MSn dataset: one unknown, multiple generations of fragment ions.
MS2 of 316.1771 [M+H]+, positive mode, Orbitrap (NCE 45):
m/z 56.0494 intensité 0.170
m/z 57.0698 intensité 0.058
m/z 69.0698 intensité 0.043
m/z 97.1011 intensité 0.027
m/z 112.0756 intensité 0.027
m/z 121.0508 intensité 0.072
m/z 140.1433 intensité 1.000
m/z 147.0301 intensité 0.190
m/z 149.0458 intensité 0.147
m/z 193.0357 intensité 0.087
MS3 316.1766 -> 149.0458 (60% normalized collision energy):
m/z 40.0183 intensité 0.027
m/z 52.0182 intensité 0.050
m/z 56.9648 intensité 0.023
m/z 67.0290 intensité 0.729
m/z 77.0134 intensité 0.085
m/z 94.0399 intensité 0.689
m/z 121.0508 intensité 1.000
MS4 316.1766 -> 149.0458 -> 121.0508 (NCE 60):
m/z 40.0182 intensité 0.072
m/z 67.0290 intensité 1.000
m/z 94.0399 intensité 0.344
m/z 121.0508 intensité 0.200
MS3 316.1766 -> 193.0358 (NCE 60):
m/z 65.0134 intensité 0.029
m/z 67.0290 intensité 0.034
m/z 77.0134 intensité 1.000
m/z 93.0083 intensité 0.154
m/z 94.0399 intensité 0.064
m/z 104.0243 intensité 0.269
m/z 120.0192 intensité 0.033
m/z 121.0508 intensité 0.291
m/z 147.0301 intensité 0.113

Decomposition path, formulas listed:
C16H22N5O2+ -(C10H17NO)-> C6H5N4O+ -(CO)-> C5H5N4+
Provide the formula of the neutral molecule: C16H21N5O2. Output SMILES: CC(C)(C)C1CCN(C(=O)c2nc3cncnc3[nH]c2=O)CC1.
